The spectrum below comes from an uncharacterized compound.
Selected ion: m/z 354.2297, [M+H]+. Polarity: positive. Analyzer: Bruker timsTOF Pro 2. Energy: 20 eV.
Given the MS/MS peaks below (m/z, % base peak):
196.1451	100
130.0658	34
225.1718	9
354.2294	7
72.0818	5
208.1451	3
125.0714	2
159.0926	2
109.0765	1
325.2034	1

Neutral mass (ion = [M+H]+): 354.2297 - 1.0073 = 353.2224 Da.
How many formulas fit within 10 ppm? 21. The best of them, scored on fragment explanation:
C17H28FN5O2 -0.8 ppm, 96%
C18H32N3O2P -2.2 ppm, 90%
C20H27N5O +2.4 ppm, 97%
C17H31N5OS -7.1 ppm, 96%
Fragment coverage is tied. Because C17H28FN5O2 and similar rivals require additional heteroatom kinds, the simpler C20H27N5O is chosen (+2.4 ppm; RDBE 10).
Explaining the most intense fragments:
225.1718 C11H21N4O+, loss of C9H7N
196.1451 C10H18N3O+, loss of C10H10N2
130.0658 C9H8N+, loss of C11H20N4O
72.0818 C4H10N+, loss of C16H18N4O
Annotated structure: {[(2S,3S)-4-ethyl-3-(1-methyl-1H-pyrazol-4-yl)morpholin-2-yl]methyl}[(1H-indol-7-yl)methyl]amine (C20H27N5O), CCN1CCOC(CNCc2cccc3cc[nH]c23)C1c1cnn(C)c1
